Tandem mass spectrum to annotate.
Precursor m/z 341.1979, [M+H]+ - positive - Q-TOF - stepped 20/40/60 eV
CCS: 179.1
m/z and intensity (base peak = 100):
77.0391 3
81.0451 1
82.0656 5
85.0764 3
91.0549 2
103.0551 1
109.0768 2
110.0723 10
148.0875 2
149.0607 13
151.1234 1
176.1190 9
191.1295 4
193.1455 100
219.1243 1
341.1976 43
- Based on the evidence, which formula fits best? C19H24N4O2
- Report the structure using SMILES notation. CCc1ccc(O)c(C(=O)N2CCC(c3nnc4n3CCC4)CC2)c1
- Name: 4-ethyl-2-(4-{5H,6H,7H-pyrrolo[2,1-c][1,2,4]triazol-3-yl}piperidine-1-carbonyl)phenol
